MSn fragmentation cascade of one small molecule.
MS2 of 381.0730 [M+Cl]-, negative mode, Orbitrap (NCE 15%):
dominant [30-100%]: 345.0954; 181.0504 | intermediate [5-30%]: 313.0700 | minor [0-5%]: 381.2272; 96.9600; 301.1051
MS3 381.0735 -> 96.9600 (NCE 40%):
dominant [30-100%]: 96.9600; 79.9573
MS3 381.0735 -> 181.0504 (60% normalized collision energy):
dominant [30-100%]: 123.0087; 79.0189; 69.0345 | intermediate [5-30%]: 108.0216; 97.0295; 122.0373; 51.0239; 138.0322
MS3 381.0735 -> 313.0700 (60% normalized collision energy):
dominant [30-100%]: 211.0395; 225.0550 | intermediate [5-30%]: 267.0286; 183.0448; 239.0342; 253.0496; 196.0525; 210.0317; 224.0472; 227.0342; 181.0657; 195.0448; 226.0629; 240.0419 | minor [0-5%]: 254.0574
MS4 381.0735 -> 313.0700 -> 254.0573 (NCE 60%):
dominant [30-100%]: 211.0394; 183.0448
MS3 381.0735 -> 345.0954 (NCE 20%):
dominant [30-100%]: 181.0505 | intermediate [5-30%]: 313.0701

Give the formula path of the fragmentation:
C18H18ClO7- -(C9H9ClO3)-> C9H9O4-
C18H18ClO7- -(CH5ClO)-> C17H13O6- -(C2H3O2)-> C15H10O4-
C18H18ClO7- -(ClH)-> C18H17O7-
Composition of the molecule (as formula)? C18H18O7
What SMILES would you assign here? COC(=O)c1cc(O)cc(OC)c1C(=O)c1c(O)cc(C)cc1OC
Compound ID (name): Monomethylsulochrin
